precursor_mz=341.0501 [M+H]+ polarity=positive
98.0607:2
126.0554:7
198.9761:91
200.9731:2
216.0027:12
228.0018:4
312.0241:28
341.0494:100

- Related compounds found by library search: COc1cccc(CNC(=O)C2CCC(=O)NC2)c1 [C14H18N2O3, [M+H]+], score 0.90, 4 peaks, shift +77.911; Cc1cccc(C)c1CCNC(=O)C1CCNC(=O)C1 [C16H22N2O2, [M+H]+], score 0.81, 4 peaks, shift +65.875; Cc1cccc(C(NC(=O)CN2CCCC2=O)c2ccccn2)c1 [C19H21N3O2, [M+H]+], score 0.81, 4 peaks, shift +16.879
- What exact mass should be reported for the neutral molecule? 340.0423
- Which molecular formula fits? C14H17BrN2O3
- What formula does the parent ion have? C14H18BrN2O3+
- Annotate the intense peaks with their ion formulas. 312.0241 C13H15BrNO3+; 228.0018 C9H11BrNO+; 216.0027 C8H11BrNO+; 198.9761 C8H8BrO+; 126.0554 C6H8NO2+
- Loss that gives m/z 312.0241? CH3N
- Structure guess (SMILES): COc1cc(Br)cc(CNC(=O)C2CCC(=O)NC2)c1
- Instrument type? Bruker timsTOF Pro 2
- Energy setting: 20 eV
- Collision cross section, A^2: 166.9
